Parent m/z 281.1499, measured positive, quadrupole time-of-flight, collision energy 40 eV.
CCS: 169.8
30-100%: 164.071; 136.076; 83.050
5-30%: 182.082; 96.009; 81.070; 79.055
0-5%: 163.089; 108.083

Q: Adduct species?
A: [M+H]+
Q: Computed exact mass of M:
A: 280.1423
Q: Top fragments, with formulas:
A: 164.071 C9H10NO2+, 136.076 C8H10NO+, 108.083 C7H10N+, 96.009 C4H2NO2+, 83.050 C5H7O+
Q: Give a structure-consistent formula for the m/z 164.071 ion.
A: C9H10NO2+
Q: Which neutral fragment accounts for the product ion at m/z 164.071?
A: C5H11NO2
Q: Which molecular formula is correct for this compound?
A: C14H20N2O4
Q: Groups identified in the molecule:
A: amide; alcohol
Q: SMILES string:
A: O=C(NCC1(O)CCOC1)c1coc(C2CCCC2)n1
